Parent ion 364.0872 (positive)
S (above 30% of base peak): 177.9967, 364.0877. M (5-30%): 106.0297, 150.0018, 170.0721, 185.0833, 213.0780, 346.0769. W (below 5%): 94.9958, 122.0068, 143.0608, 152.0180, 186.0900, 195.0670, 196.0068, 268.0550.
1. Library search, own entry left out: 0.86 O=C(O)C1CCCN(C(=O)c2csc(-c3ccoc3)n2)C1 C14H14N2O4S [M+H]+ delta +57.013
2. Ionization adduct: [M+H]+
3. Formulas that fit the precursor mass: C16H18N3O3PS (-2.0 ppm), C18H19ClNO3P (+2.2 ppm), C18H13N5O2S (+2.6 ppm), C13H19FN3O4PS (-5.1 ppm), C9H20F2N5O2PS2 (+9.7 ppm); 117 CHNOPSFCl formulas within 10 ppm
4. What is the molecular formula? C18H13N5O2S
5. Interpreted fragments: 346.0769 C18H12N5OS+; 213.0780 C11H9N4O+; 185.0833 C10H9N4+; 177.9967 C8H4NO2S+; 170.0721 C10H8N3+; 150.0018 C7H4NOS+; 122.0068 C6H4NS+
6. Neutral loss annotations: H2O (water) to 346.0769
7. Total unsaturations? 15
8. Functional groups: amide, aniline nitrogen, benzene ring, furan, thiazole, pyrimidine
9. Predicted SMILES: O=C(Nc1ccc(Nc2ncccn2)cc1)c1csc(-c2ccoc2)n1
10. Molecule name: 2-(furan-3-yl)-N-{4-[(pyrimidin-2-yl)amino]phenyl}-1,3-thiazole-4-carboxamide
11. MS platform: Bruker timsTOF Pro 2
12. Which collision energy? stepped 20/40/60 eV
13. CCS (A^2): 195.6
